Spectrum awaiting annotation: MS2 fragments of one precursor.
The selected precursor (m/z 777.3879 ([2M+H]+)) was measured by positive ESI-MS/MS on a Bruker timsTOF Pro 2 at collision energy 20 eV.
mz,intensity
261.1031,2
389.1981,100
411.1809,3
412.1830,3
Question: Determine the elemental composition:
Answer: C23H24N4O2
Question: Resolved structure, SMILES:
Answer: Cc1ccccc1-c1nn(-c2ccccc2)cc1C(=O)NC1CCC(=O)N(C)C1
